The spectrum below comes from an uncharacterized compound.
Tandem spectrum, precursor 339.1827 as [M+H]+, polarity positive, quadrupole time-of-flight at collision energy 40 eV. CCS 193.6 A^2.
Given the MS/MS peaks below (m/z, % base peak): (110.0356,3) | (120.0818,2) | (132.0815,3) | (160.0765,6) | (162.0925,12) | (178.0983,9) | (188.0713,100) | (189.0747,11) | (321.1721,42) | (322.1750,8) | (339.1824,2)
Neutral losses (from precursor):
H2O (water) to 321.1721
What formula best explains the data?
C19H22N4O2
Proposed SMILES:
CN1C(=O)CCc2cc(C(=O)Nc3cc(C4CCCC4)[nH]n3)ccc21
State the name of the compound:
N-(5-cyclopentyl-1H-pyrazol-3-yl)-1-methyl-2-oxo-1,2,3,4-tetrahydroquinoline-6-carboxamide
